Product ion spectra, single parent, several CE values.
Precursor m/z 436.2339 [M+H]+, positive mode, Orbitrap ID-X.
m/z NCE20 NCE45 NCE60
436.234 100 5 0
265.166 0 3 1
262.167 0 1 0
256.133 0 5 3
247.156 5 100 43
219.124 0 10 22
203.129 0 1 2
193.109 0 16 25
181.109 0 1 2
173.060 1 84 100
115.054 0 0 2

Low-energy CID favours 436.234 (C24H30N5O3+), whereas high-energy CID favours 173.060 (C11H9O2+).
{"fragments": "247.156 C13H19N4O+, 219.124 C11H15N4O+, 193.109 C9H13N4O+, 173.060 C11H9O2+", "formula": "C24H29N5O3", "smiles": "O=C(NC1CCCN(c2cc(N3CCOCC3)ncn2)C1)c1coc2ccc(CC)cc12"}
